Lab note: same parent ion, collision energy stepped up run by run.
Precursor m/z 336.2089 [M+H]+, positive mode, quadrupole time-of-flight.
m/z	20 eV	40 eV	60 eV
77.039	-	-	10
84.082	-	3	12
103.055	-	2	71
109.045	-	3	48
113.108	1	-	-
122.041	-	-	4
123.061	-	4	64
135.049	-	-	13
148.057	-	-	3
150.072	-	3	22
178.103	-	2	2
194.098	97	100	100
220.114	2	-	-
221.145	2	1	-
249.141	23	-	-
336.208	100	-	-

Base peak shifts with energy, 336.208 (C18H27FN3O2+) first, then 194.098 (C11H13FNO+) at the top of the ramp.
Write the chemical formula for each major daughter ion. 249.141 C14H18FN2O+; 194.098 C11H13FNO+; 150.072 C9H9FN+; 135.049 C8H6FN+; 109.045 C7H6F+; 84.082 C5H10N+. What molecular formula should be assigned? C18H26FN3O2. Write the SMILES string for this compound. CNC1CCCN(C(=O)C(c2ccccc2F)N2CCOCC2)C1.
